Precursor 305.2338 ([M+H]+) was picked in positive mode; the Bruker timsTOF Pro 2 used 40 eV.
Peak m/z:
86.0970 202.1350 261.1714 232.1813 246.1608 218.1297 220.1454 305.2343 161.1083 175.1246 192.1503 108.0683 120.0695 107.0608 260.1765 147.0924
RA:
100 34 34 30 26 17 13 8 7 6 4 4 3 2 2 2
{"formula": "C17H28N4O", "name": "2-(dimethylamino)-N-{[1-(pyridin-4-yl)piperidin-4-yl]methyl}butanamide", "smiles": "CCC(C(=O)NCC1CCN(c2ccncc2)CC1)N(C)C"}
